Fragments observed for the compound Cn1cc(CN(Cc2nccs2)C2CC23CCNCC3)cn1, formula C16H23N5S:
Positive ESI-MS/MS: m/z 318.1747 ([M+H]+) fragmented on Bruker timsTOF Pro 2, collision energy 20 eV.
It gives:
95.061  100, 108.081  4, 110.097  4, 179.064  3, 204.150  29, 207.095  7, 209.111  5, 233.176  4, 318.174  32
